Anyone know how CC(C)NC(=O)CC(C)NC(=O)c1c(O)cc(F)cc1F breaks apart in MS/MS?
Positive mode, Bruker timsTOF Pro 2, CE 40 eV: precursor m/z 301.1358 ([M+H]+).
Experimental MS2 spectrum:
| m/z | rel. int. |
|---|---|
| 69.034 | 91 |
| 86.060 | 158 |
| 101.020 | 31 |
| 102.092 | 146 |
| 128.108 | 40 |
| 145.134 | 33 |
| 157.010 | 999 |
| 174.037 | 225 |
